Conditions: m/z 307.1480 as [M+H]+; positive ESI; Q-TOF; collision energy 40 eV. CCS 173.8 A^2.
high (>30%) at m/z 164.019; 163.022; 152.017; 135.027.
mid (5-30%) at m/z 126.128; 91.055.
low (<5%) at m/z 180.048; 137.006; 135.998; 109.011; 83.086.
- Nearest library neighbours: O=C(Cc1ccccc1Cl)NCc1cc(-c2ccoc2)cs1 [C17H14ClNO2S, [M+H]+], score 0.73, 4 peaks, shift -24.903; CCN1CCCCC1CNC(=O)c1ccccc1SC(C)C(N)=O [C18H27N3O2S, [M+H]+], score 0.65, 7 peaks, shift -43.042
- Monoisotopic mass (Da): 306.1402
- Possible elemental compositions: C16H22N2O2S (+1.7 ppm), C14H27O3PS (-3.7 ppm), C13H24Cl2N4 (+9.5 ppm); 33 CHNOPSFCl formulas within 10 ppm
- Based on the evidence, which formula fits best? C16H22N2O2S
- Assign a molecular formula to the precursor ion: C16H23N2O2S+
- Assigned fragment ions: 163.022 C9H7OS+; 152.017 C7H6NOS+; 135.027 C8H7S+
- Canonical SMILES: CC(Sc1ccccc1C(=O)NCCC1(C)CC1)C(N)=O
